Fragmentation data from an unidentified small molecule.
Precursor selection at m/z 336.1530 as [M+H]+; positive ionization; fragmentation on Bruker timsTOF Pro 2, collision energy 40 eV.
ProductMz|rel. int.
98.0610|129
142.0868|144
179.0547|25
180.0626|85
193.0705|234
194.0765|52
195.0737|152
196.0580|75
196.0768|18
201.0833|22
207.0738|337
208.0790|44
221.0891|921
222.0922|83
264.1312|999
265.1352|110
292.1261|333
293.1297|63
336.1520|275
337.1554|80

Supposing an [M+H]+ ion, M works out to 336.1530 - 1.0073 = 335.1457 Da.
Candidate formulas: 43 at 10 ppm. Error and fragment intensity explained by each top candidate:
C8H21F3N7O2P +3.2 ppm, 84%
C17H19F2N3O2 +3.6 ppm, 88%
C10H16F3N9O +8.2 ppm, 84%
Formula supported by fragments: C17H19F2N3O2, +3.6 ppm, RDBE 9.
Working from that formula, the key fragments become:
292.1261 C15H16F2N3O+, loss of C2H4O
264.1312 C14H16F2N3+, loss of C3H4O2
221.0891 C12H11F2N2+, loss of C5H9NO2
207.0738 C11H9F2N2+, loss of C6H11NO2
195.0737 C10H9F2N2+, loss of C7H11NO2
Substructure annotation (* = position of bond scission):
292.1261 *C(=O)N1CCN(c2cc(C)nc3c(F)c(F)ccc23)CC1
264.1312 *N1CCN(c2cc(C)nc3c(F)c(F)ccc23)CC1
195.0737 *N(*)c1cc(C)nc2c(F)c(F)ccc12
In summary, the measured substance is c12ccc(F)c(F)c1nc(C)cc2N1CCN(C(=O)C(C)O)CC1, of composition C17H19F2N3O2.
Alternative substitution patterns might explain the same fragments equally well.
